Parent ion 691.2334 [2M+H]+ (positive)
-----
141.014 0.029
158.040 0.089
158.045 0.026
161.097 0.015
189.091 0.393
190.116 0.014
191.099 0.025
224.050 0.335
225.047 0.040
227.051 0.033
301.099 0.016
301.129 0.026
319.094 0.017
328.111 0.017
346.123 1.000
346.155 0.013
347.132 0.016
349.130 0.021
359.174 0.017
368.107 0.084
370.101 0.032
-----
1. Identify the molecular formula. C17H19N3O3S
2. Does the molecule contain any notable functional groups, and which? amide, furan, thiazole
3. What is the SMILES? CC1CC1c1ccc(C2CC2C(=O)Nc2nc(CC(N)=O)cs2)o1
4. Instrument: Bruker timsTOF Pro 2
5. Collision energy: 40 eV
6. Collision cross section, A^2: 254.2
